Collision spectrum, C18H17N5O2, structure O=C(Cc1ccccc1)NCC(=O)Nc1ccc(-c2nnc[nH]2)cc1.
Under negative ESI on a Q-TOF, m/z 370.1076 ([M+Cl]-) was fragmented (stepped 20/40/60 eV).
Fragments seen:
short (up to 5%): [131.0490 [C9H7O-], 131.0596 [C8H7N2-], 158.0590]
medium (5 to 30%): [159.0674 [C8H7N4-], 188.0831]
tall (over 30%): [216.0893 [C10H10N5O-], 334.1313 [C18H16N5O2-]]
CCS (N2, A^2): 262.9
